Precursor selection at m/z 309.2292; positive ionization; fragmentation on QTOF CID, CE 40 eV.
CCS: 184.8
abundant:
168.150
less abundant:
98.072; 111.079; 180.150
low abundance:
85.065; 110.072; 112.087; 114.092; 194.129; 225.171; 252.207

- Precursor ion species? [M+H]+
- Formula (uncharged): C16H28N4O2
- SMILES: Cn1nc(CC(C)(C)C)cc1NC(=O)CNC(=O)C(C)(C)C
